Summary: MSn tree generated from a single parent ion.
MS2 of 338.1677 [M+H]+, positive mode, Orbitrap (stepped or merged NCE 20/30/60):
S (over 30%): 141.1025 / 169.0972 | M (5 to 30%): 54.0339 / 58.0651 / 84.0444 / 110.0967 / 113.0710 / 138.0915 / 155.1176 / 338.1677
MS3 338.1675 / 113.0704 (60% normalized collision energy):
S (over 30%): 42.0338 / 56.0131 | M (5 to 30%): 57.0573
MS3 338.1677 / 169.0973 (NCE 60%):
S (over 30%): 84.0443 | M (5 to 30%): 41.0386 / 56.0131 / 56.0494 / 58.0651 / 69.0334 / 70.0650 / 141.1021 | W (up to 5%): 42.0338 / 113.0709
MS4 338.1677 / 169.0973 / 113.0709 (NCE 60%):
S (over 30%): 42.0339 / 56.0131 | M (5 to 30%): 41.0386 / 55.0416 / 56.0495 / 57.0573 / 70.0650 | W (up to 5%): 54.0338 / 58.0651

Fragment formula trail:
C17H22F2N3O2+, minus C12H13F2NO gives C5H9N2O+
C17H22F2N3O2+, minus C9H9F2N gives C8H13N2O2+, minus C3H4O gives C5H9N2O+
Formula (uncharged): C17H21F2N3O2. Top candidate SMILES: N1C(=O)N(CCCN2CCCc3cc(F)cc(F)c32)C(=O)C1(C)C.
